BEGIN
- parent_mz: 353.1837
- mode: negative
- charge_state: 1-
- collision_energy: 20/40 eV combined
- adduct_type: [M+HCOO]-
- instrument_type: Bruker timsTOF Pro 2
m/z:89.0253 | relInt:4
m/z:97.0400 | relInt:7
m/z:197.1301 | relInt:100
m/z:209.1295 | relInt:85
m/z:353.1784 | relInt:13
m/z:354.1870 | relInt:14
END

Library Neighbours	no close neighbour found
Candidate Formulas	C12H25FN4O4 (-1.6 ppm), C15H24N4O3 (+2.1 ppm), C15H32O2S2 (+3.7 ppm), C14H29ClN2O3 (-3.8 ppm), C10H22F2N8O (-9.6 ppm); 14 CHNOPSFCl formulas within 10 ppm
Formula	C15H24N4O3
Groups	urea
Smiles	Cc1noc(CCNC(=O)NC2CC3(COC(C)(C)C3)C2)n1
